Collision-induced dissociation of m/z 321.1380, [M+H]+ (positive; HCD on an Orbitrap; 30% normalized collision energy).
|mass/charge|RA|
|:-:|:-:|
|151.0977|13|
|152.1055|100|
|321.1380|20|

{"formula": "C15H20N4O2S", "smiles": "c1cc(S(=O)(=O)NCc2ccnc(N(C)C)n2)cc(C)c1C"}
